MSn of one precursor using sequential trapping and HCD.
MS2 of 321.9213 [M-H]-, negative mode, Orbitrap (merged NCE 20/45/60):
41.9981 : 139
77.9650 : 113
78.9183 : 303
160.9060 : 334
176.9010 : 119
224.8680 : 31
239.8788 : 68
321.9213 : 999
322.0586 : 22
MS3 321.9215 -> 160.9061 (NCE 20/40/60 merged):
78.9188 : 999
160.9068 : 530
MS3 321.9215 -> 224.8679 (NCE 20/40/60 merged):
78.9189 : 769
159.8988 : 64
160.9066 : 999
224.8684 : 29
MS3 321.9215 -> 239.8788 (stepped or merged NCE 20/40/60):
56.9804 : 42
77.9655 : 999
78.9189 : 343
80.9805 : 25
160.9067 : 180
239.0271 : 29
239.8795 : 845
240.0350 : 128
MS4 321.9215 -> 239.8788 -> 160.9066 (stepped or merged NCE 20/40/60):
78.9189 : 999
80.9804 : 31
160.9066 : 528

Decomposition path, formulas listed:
C9H9BrNO3S2- -(C5H7NO3S)-> C4H2BrS-
C9H9BrNO3S2- -(C5H7NO)-> C4H2BrO2S2-
C9H9BrNO3S2- -(C5H6O)-> C4H3BrNO2S2- -(HNO2S)-> C4H2BrS-
Deduce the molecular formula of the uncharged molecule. C9H10BrNO3S2
What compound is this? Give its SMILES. CC1(C(=O)NS(=O)(=O)c2cc(Br)cs2)CC1
